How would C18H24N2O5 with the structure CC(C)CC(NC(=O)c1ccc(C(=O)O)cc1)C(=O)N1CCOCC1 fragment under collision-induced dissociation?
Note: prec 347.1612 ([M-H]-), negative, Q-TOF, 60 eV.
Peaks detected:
high (above 30% of base peak):
77.040	133.048	159.032	173.047
mid (5-30%):
119.035	119.038	131.038	134.027	177.042	177.045
low (below 5%):
116.050	144.046
